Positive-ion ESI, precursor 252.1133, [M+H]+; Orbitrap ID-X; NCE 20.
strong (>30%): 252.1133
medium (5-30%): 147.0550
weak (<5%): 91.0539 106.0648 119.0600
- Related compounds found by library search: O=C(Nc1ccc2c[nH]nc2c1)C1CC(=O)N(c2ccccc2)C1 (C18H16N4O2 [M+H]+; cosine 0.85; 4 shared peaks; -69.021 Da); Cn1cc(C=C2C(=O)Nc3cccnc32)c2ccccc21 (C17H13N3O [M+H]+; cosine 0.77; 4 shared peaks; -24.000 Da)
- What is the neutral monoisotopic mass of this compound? 251.1059
- Formula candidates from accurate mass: C7H15ClFN7 (-0.5 ppm), C15H13N3O (+0.6 ppm), C7H14F5N3O (+1.3 ppm), C7H17N5O3S (+3.2 ppm), C12H14FN3O2 (-3.9 ppm)
- Which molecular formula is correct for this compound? C15H13N3O
- Formula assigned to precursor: C15H14N3O+
- Best-matching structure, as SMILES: O=C(NCc1ccccc1)c1c[nH]c2ncccc12
